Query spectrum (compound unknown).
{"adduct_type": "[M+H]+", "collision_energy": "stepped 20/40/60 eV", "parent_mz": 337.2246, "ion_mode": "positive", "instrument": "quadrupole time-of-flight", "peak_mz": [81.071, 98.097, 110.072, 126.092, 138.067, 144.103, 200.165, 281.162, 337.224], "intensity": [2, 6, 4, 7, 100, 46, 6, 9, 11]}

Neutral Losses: C4H8 (butene) to 281.162
Formula: C17H28N4O3
Smiles: Cc1cc(NC(=O)N2CC(C(=O)OC(C)(C)C)CCC2C)n(C)n1
Name: tert-butyl 1-[(1,3-dimethyl-1H-pyrazol-5-yl)carbamoyl]-6-methylpiperidine-3-carboxylate
